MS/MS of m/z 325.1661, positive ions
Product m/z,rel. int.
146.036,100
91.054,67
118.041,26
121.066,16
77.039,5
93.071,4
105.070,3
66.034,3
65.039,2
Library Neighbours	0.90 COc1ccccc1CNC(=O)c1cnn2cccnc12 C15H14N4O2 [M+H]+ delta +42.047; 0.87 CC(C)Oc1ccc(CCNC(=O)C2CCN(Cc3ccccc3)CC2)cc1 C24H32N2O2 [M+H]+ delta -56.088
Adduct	[M+H]+
Neutral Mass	324.1586
Formula	C18H20N4O2
Diagnostic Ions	91.054 = benzyl/tropylium, 77.039 = phenyl
Smiles	COc1ccccc1CC(C)(C)NC(=O)c1cn2cccnc2n1
Instrument	Bruker timsTOF Pro 2
Collision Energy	60 eV
Ccs	178.0
